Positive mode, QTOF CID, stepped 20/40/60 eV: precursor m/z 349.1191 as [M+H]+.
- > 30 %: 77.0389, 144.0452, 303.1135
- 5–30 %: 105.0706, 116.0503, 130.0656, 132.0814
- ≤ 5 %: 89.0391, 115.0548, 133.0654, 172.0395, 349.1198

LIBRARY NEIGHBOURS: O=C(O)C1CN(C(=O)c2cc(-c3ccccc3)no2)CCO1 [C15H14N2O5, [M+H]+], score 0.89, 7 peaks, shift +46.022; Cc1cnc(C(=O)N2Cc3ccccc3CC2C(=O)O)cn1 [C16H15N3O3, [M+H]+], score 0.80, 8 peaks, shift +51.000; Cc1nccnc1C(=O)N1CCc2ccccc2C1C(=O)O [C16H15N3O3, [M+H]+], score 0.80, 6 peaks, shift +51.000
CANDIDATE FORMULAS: C20H16N2O4 (+2.3 ppm), C11H19F3N2O7 (-7.5 ppm), C14H21ClN2O6 (+8.6 ppm), C11H23F2N2O4PS (+9.8 ppm); 97 CHNOPSFCl formulas within 10 ppm
FORMULA: C20H16N2O4
PRECURSOR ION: C20H17N2O4+
FRAGMENTS: 303.1135 C19H15N2O2+, 144.0452 C9H6NO+, 132.0814 C9H10N+, 116.0503 C8H6N+, 77.0389 C6H5+
NEUTRAL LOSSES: CH2O2 (formic acid (or H2O + CO)) to 303.1135
DIAGNOSTIC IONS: 77.0389 = phenyl
GROUPS: carboxylic acid; amide; benzene ring
SMILES: O=C(O)C1Cc2ccccc2CN1C(=O)c1cc(-c2ccccc2)no1
